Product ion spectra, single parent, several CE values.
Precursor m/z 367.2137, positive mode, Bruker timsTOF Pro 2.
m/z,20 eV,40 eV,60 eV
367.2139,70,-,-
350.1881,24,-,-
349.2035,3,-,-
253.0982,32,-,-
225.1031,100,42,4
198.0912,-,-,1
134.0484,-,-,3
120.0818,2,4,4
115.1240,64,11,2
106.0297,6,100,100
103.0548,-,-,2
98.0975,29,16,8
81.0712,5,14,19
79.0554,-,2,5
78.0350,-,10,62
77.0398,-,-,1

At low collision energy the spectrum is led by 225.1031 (C14H13N2O+); at high energy, 106.0297 (C6H4NO+) takes over.
- Give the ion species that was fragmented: [M+H]+
- Deduce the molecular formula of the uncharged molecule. C21H26N4O2
- Which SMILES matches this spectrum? NC1CCC(NC(=O)C(Cc2ccccc2)NC(=O)c2cccnc2)CC1
